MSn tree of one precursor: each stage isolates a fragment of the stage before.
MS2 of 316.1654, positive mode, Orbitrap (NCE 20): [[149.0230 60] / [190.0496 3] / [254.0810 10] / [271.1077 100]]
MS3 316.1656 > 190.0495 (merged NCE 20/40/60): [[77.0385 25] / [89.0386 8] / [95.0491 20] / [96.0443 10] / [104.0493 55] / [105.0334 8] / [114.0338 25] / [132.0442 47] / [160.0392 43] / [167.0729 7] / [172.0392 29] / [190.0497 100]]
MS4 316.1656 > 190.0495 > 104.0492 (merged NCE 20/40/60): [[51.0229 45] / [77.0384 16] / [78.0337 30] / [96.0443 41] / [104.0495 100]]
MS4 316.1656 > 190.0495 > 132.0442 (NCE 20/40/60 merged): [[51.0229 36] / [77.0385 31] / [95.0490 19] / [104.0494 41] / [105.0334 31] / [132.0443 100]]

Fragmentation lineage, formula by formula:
C17H22N3O3+ -(C7H14N2)-> C10H8NO3+ -(C3H2O3)-> C7H6N+
C17H22N3O3+ -(C7H14N2)-> C10H8NO3+ -(C2H2O2)-> C8H6NO+
1. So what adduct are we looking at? [M+H]+
2. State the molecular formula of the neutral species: C17H21N3O3
3. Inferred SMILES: CN(C)C(CNC(=O)c1ccc2c(c1)OCO2)c1cccn1C
